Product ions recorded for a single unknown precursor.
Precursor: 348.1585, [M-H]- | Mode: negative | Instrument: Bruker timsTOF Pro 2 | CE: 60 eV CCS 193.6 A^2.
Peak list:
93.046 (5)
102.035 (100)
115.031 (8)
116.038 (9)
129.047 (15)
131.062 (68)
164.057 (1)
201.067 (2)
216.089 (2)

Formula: C18H19N7O
Smiles: c1(N(C)C2CCN(c3nc4c(cnn4C)c(=O)[nH]3)C2)cccc(C#N)c1
